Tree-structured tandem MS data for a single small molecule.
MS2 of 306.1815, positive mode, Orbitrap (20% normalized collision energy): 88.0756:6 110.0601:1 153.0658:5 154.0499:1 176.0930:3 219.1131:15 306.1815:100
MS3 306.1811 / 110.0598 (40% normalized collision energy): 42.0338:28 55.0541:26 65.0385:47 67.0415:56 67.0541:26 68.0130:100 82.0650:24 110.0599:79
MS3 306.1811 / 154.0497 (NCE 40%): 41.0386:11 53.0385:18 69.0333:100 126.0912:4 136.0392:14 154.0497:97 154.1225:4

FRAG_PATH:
C16H24N3O3+, minus C10H16N2O2 gives C6H8NO+
{"adduct": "[M+H]+", "formula": "C16H23N3O3", "smiles": "O=C(NCC1(N2CCOCC2)CCC1)c1cc(C2CC2)on1"}
